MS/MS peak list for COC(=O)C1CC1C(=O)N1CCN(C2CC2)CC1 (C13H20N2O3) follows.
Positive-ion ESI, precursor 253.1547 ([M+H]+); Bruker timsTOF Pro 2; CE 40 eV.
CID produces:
221.129;31% (C12H17N2O2+)
153.103;15% (C8H13N2O+)
138.056;44% (C7H8NO2+)
127.123;45% (C7H15N2+)
127.040;100% (C6H7O3+)
125.108;35% (C7H13N2+)
124.100;15% (C7H12N2+)
123.092;30% (C7H11N2+)
99.045;34% (C5H7O2+)
98.097;19% (C6H12N+)
97.029;12% (C5H5O2+)
95.013;54% (C5H3O2+)
84.082;11% (C5H10N+)
84.069;9% (C4H8N2+)
82.066;16% (C5H8N+)
71.050;13% (C4H7O+)
Collision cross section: 151.6
